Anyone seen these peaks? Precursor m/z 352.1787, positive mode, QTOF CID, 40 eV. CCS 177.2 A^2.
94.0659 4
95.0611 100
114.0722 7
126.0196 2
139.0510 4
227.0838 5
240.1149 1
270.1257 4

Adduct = [M+H]+
Formula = C16H22FN5O3
Fragments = 270.1257 C12H17FN3O3+, 227.0838 C10H12FN2O3+, 114.0722 C6H9FN+
Smiles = COc1cc(C(=O)N(C)CC2CC(F)CN2Cc2nccn2C)on1
